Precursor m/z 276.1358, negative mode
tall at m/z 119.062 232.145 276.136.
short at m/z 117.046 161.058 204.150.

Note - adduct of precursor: [M-H]-
From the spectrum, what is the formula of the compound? C14H19N3O3
Ring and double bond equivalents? 7
Enter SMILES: CC(C)CC(NC(=O)c1ccnc2c1CCN2)C(=O)O
Instrument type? Bruker timsTOF Pro 2
Collision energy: 20 eV
Collision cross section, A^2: 170.6
